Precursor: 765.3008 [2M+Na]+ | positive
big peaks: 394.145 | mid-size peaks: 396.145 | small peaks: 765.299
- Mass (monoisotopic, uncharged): 371.1555
- Give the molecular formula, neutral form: C21H25NO3S
- Give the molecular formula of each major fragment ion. 394.145 C21H25NNaO3S+
- DBE: 10
- Instrument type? Bruker timsTOF Pro 2
- CE: stepped 20/40/60 eV
- Collision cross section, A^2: 275.5
